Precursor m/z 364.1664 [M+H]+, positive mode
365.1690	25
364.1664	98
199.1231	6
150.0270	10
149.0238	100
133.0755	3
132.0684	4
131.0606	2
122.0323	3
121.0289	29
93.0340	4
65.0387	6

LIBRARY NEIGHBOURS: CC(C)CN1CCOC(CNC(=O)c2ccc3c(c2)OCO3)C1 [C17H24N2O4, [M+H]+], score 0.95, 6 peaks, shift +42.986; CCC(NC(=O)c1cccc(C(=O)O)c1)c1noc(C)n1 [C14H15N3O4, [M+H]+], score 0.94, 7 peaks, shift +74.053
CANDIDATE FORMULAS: C21H21N3O3 (+2.3 ppm), C13H26ClN7OS (-4.6 ppm), C16H21F4N3O2 (+5.9 ppm), C12H24F3N3O6 (-7.2 ppm); 68 CHNOPSFCl formulas within 10 ppm
FORMULA: C21H21N3O3
SMILES: O=C(O)c1ccc(C(=O)N2CCC(Cc3nc4ccccc4[nH]3)CC2)cc1
INSTRUMENT: Bruker timsTOF Pro 2
COLLISION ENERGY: stepped 20/40/60 eV
CCS: 191.3
